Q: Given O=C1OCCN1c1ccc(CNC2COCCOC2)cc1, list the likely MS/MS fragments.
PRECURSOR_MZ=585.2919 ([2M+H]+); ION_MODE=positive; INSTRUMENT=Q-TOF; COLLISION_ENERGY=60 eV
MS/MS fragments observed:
over 30%	132.0814	176.0712
up to 5%	90.0479	117.0563
CCS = 226.8
